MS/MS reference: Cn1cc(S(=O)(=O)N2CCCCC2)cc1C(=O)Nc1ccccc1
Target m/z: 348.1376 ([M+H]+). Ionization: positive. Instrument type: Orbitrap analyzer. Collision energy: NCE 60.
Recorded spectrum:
strong (>30%): 199.086 [C12H11N2O+] 187.086 [C11H11N2O+] 184.063 [C11H8N2O+] 181.076 [C12H9N2+] 154.065 130.065 107.036 [C6H5NO+] 84.080 [C5H10N+] 55.041 [C3H5N+]
medium (5-30%): 174.055 96.044
